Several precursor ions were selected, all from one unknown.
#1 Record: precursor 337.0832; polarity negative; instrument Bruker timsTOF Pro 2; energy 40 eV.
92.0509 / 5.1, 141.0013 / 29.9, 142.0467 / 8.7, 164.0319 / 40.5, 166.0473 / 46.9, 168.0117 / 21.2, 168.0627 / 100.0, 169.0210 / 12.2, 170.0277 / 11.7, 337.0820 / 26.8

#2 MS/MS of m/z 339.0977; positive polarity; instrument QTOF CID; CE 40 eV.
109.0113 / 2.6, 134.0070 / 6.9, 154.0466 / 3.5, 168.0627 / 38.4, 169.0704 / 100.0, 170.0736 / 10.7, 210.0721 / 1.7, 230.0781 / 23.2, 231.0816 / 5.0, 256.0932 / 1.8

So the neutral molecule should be 338.0905 from 337.0832 as [M-H]-, 338.0904 from 339.0977 as [M+H]+.
formula: C16H16F2N2O2S
fragments: from the [M+H]+ precursor, 230.0781 C14H10F2N+; 168.0627 C9H8F2N+; 154.0466 C8H6F2N+
smiles: NS(=O)(=O)c1ccccc1CN1CCCc2cc(F)c(F)cc21
